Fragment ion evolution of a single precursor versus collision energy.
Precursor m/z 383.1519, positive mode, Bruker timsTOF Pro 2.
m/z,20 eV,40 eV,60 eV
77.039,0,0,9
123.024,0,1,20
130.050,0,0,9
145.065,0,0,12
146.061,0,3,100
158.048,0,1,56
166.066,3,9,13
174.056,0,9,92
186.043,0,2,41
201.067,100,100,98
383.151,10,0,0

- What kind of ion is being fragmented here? [M+H]+
- Label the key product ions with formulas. 186.043 C10H6N2O2+; 174.056 C10H8NO2+; 166.066 C9H9FNO+; 158.048 C9H6N2O+; 146.061 C9H8NO+; 123.024 C7H4FO+
- Molecular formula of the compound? C20H19FN4O3
- SMILES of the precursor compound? COc1ccc(-c2n[nH]cc2C(=O)NCCNC(=O)c2ccc(F)cc2)cc1
